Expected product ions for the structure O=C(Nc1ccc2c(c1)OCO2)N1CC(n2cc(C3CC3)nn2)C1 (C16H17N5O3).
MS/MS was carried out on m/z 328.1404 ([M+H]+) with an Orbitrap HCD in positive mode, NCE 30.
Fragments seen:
{56.0493 = 100 C3H6N+, 110.0710 = 28 C5H8N3+, 82.0648 = 8, 67.0539 = 7, 82.0284 = 7 C4H4NO+, 94.0648 = 6 C6H8N+, 191.0927 = 6 C9H11N4O+, 108.0805 = 5, 120.0805 = 4, 165.1134 = 4 C8H13N4+, 219.0766 = 4 C11H11N2O3+, 91.0539 = 3, 328.1410 = 2 C16H18N5O3+, 80.0491 = 2 C5H6N+}
